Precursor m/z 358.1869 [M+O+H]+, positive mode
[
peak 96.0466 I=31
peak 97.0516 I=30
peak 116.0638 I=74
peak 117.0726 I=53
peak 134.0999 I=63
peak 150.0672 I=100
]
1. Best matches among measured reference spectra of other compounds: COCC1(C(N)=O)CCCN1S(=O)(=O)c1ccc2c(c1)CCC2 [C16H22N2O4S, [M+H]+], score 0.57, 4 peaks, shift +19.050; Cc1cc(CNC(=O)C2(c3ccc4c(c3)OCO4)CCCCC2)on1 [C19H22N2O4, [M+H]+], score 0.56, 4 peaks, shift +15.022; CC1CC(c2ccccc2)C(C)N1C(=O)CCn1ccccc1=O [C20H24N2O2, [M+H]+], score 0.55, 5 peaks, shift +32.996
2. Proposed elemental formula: C18H23N5O2
3. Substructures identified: amide; methoxy; tertiary amine; benzene ring; pyrrolidine
4. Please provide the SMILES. C1C(OC)CC(c2ncn[nH]2)N1CC(=O)N1CCc2ccccc2C1
5. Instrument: Bruker timsTOF Pro 2
6. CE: 60 eV
7. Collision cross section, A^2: 188.0
